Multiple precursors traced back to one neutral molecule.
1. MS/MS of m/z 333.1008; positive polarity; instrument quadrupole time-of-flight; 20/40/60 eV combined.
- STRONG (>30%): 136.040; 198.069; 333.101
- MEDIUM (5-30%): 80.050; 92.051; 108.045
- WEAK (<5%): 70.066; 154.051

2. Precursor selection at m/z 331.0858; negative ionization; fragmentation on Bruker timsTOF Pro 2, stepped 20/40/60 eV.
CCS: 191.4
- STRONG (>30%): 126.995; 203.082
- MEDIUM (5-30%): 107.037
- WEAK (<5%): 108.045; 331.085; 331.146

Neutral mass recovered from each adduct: 332.0935 from 333.1008 as [M+H]+, 332.0931 from 331.0858 as [M-H]-.
Give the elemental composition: C17H17ClN2O3. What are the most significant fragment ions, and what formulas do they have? from the [M+H]+ precursor, 198.069 C10H13ClNO+, 136.040 C7H6NO2+, 108.045 C6H6NO+, 92.051 C6H6N+, 80.050 C5H6N+. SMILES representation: Cc1cc(=O)c(C(=O)N2CCC(Oc3cccc(Cl)c3)C2)c[nH]1. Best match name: 5-[3-(3-chlorophenoxy)pyrrolidine-1-carbonyl]-2-methyl-1,4-dihydropyridin-4-one.
